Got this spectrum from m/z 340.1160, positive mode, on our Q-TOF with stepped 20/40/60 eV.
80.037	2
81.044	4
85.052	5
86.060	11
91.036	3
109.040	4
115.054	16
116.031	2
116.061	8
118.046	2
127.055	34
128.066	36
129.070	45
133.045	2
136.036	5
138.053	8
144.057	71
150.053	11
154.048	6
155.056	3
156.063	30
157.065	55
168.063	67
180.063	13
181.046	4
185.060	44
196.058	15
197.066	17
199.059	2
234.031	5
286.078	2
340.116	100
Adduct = [M+H]+
Formula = C17H16F3NO3
Fragments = 197.066 C7H10F3NO2+, 168.063 C6H9F3NO+, 157.065 C11H9O+, 156.063 C5H9F3NO+, 144.057 C10H8O+, 129.070 C10H9+, 127.055 C10H7+, 115.054 C9H7+
Smiles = FC(F)(F)C1(O)CCN(C(=O)COc2ccc3ccccc3c2)C1
